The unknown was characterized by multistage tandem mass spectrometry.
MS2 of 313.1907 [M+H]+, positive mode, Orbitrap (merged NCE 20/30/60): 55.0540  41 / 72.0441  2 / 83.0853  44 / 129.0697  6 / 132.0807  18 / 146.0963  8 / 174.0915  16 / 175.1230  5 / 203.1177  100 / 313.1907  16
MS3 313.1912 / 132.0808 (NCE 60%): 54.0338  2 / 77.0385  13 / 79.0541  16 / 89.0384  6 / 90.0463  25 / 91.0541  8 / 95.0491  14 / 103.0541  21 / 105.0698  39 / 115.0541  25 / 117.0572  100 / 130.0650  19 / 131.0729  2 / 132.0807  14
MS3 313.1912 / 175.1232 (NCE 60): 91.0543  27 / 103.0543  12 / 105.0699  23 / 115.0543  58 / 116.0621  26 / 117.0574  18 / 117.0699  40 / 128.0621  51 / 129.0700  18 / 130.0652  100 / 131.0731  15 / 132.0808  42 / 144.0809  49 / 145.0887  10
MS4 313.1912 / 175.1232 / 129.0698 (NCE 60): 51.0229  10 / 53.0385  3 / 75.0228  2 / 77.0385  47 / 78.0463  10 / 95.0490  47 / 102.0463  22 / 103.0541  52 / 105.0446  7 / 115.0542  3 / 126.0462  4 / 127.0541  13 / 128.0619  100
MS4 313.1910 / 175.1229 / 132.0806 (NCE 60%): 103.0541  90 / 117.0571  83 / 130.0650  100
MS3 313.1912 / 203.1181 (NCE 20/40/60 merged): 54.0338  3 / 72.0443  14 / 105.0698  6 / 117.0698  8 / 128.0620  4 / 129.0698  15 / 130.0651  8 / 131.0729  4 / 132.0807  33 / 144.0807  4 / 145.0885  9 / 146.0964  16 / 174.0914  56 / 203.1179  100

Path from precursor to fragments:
C19H25N2O2+, minus C10H15NO2 gives C9H10N+
C19H25N2O2+, minus C8H10O2 gives C11H15N2+, minus CH6N2 gives C10H9+
C19H25N2O2+, minus C8H10O2 gives C11H15N2+, minus C2H5N gives C9H10N+
C19H25N2O2+, minus C7H10O gives C12H15N2O+
1. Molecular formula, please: C19H24N2O2
2. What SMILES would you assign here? c12ccccc1C1CN(C(=O)C3CCCCC3)CC(=O)N1CC2
3. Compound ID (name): Praziquantel
